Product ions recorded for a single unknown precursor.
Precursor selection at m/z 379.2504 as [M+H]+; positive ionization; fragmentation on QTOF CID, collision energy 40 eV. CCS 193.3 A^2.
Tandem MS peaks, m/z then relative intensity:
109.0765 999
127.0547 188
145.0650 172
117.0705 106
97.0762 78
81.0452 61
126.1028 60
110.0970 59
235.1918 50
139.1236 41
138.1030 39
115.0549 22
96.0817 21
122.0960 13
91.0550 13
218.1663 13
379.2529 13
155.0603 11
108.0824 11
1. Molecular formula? C23H30N4O
2. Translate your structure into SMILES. CCn1ccnc1CN(C(=O)C1CC1c1ccccc1)C1CC12CCNCC2
